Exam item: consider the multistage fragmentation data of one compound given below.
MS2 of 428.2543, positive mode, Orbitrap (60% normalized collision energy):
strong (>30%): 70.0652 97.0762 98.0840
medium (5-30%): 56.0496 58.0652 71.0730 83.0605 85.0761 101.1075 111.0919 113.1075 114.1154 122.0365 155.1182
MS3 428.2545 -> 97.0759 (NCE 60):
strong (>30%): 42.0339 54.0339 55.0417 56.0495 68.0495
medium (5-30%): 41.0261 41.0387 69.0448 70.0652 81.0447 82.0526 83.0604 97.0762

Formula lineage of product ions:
C24H34N3O4+ -(C19H25NO4)-> C5H9N2+
1. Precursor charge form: [M+H]+
2. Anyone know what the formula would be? C24H33N3O4
3. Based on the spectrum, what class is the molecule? Anisoles
4. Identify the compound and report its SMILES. COc1ccccc1OCC(O)CN1CCN(CC(=O)Nc2c(C)cccc2C)CC1
5. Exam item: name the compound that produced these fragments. ranolazine
